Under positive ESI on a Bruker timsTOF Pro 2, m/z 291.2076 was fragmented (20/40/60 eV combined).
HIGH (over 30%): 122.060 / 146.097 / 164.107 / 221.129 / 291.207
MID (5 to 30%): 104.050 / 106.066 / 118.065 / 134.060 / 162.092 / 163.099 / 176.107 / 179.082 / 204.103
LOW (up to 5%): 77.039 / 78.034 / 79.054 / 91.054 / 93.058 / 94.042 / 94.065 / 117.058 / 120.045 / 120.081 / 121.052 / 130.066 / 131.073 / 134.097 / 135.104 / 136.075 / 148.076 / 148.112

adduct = [M+H]+
formula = C17H26N2O2
fragments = 221.129 C12H17N2O2+, 176.107 C11H14NO+, 164.107 C10H14NO+, 163.099 C10H13NO+, 146.097 C10H12N+, 134.060 C8H8NO+, 122.060 C7H8NO+, 104.050 C7H6N+
groups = amide, aniline nitrogen, benzene ring, pyrrolidine
smiles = CCC(C)(C)NC(=O)COc1cccc(N2CCCC2)c1
